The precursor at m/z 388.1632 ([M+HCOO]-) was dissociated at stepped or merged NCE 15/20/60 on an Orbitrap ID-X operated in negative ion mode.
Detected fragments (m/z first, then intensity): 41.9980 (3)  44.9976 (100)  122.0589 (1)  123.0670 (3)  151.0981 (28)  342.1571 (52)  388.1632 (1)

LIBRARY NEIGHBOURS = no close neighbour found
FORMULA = C17H21N5O3
NEUTRAL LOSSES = CH2O2 (formic acid from the adduct) to 342.1571
DIAGNOSTIC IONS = 41.9980 = cyanate
SMILES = CCNc1cc(NCCNC(=O)c2ccc3c(c2)OCO3)nc(C)n1
